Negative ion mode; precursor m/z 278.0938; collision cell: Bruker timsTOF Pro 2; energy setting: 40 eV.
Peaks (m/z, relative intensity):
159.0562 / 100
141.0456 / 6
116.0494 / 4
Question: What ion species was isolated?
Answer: [M-H]-
Question: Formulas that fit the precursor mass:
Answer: C16H13N3O2 (+1.1 ppm), C9H13N9S (-1.4 ppm), C9H10FN9O (+6.6 ppm); 26 CHNOPSFCl formulas within 10 ppm
Question: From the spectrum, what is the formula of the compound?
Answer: C16H13N3O2
Question: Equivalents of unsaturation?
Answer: 12
Question: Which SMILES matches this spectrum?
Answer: Cc1ccccc1C(=O)Nc1nonc1-c1ccccc1
